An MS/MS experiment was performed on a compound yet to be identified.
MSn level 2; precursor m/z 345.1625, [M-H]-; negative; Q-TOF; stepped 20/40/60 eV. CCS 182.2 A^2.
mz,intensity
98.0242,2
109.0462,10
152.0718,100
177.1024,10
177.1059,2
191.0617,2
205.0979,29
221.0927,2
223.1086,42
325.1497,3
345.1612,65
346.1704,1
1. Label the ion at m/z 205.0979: C11H13N2O2-
2. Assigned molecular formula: C19H23FN2O3
3. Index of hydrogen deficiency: 9
4. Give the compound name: (2S)-2-(1,3-dioxo-octahydro-1H-isoindol-2-yl)-N-[2-(3-fluorophenyl)ethyl]propanamide
5. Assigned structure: CC(C(=O)NCCc1cccc(F)c1)N1C(=O)C2CCCCC2C1=O
